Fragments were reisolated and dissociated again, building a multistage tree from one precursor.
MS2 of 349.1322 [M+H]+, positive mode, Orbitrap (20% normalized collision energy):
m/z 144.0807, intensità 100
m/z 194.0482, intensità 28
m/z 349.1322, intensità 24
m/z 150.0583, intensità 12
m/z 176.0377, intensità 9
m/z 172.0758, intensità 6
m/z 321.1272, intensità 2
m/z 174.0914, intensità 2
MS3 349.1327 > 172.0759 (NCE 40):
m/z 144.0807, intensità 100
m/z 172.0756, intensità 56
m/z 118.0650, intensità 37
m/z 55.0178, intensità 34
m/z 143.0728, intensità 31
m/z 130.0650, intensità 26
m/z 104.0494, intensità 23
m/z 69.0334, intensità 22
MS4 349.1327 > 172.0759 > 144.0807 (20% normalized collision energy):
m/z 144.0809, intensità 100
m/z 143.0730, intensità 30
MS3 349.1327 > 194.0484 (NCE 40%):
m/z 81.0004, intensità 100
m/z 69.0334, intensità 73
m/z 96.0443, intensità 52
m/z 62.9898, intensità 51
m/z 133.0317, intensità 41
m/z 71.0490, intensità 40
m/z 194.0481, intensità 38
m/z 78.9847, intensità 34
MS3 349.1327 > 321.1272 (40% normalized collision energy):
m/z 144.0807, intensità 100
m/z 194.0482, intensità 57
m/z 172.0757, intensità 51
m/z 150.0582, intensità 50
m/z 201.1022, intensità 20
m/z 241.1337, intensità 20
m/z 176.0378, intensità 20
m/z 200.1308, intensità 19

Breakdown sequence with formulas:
C16H21N4O3S+ -(N2)-> C16H21N2O3S+
Question: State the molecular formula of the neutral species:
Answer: C16H20N4O3S
Question: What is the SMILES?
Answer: Cc1c(CC(=O)N2CCC(S(C)(=O)=O)C2)nnn1-c1ccccc1
